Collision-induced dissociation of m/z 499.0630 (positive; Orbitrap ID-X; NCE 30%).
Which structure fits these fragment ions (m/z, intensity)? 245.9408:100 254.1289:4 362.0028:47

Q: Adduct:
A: [M+H]+
Q: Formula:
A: C22H19IN4O2
Q: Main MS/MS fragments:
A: 362.0028 C16H13INO+; 254.1289 C15H16N3O+; 245.9408 C7H5INO+
Q: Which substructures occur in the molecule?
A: amide, lactam, aniline nitrogen, benzene ring, pyridine
Q: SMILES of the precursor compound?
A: Cc1ccc(C2Nc3ccc(I)cc3C(=O)N2NC(=O)c2ccncc2)c(C)c1
Q: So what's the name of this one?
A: N-(2-(2,4-dimethylphenyl)-6-iodo-4-oxo-1,4-dihydro-3(2H)-quinazolinyl)isonicotinamide
